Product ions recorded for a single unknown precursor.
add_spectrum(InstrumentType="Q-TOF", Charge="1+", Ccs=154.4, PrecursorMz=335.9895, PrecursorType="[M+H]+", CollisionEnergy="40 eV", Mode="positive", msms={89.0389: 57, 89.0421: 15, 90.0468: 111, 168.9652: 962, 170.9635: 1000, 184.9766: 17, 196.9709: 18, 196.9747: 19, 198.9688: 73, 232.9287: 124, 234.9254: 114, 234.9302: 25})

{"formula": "C11H14BrNO4S", "groups": "carboxylic acid, sulfonamide, benzene ring, aryl bromide", "smiles": "Cc1cccc(S(=O)(=O)N(C)CCC(=O)O)c1Br"}
